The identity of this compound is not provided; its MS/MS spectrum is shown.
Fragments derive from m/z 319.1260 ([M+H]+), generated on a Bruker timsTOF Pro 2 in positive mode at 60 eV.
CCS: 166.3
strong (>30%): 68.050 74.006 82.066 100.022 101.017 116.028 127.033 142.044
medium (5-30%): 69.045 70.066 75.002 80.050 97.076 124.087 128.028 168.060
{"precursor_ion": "C12H23N4O2S2+", "fragments": "142.044 C5H8N3S+; 127.033 C5H7N2S+; 116.028 C3H6N3S+; 101.017 C3H5N2S+; 100.022 C4H6NS+; 82.066 C5H8N+; 74.006 C2H4NS+; 68.050 C4H6N+", "formula": "C12H22N4O2S2", "groups": "tertiary amine; aniline nitrogen; piperazine", "smiles": "CCCS(=O)(=O)CCN1CCN(c2nc(C)ns2)CC1"}
